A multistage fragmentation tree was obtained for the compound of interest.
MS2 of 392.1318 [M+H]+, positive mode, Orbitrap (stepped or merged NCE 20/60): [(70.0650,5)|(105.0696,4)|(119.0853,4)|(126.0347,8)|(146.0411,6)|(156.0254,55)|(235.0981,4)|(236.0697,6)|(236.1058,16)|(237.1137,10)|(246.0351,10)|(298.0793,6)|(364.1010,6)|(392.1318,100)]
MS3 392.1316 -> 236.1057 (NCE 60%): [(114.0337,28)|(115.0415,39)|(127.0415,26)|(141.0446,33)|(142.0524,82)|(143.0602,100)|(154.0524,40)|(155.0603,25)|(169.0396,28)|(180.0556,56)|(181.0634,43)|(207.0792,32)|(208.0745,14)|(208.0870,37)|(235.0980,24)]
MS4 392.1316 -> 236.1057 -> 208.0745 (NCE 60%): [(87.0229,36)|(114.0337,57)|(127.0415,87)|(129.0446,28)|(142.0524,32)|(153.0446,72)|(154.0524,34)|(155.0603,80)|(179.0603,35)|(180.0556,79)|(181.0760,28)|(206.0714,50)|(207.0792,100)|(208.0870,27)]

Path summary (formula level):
C21H16F2N5O+ -(C7H4F2NO)-> C14H12N4+ -(C2H4)-> C12H8N4+
What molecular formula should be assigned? C21H15F2N5O. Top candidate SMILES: Nc1ccc(F)c(C(=O)c2c[nH]c3ncc(-c4cnc(C5CC5)nc4)cc23)c1F.
